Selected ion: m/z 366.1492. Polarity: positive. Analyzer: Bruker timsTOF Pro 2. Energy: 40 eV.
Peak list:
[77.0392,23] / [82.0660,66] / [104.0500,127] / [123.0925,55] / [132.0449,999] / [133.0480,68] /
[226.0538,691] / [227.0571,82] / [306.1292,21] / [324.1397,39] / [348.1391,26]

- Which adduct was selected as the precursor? [M+H]+
- Composition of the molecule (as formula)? C17H23N3O4S
- Please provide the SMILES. CCS(=O)(=O)NCc1ccc(C(=O)N2C3CCC2CC(=O)NC3)cc1
